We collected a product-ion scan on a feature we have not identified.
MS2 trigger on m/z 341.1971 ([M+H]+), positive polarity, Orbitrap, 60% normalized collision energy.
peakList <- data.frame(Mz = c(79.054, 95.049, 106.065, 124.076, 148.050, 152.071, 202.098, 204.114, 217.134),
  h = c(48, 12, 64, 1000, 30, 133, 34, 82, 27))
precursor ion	C19H25N4O2+
fragments	204.114 C11H14N3O+; 202.098 C11H12N3O+; 106.065 C7H8N+
formula	C19H24N4O2
groups	amide; pyridine; piperidine
smiles	Cc1cnc(C(=O)N2CCCCC2c2nnc(C3CCC3)o2)c(C)c1
